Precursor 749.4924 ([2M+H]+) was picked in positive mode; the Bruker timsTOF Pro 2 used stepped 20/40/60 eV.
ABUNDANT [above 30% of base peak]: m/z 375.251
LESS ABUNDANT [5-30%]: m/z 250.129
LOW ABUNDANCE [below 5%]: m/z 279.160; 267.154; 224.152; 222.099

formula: C19H30N6O2
rdbe: 8
smiles: N(CC1(C2CC2)CCC1)C(=O)N1CCC(N(C)Cc2cc(=O)[nH]c(N)n2)C1
